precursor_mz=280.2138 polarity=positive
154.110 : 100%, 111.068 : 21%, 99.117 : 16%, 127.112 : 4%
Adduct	[M+H]+
Candidate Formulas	C11H26FN5O2 (-1.9 ppm), C14H25N5O (+2.2 ppm), C13H30ClN3O (-4.4 ppm), C11H29N5OS (-9.9 ppm); 6 CHNOPSFCl formulas within 10 ppm
Formula	C14H25N5O
Fragments	154.110 C6H12N5+, 127.112 C8H15O+, 111.068 C4H7N4+, 99.117 C7H15+
Smiles	CCCC(CCC)C(=O)NC(C)c1nnnn1C1CC1
Instrument	Bruker timsTOF Pro 2
Collision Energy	20 eV
Ccs	169.6
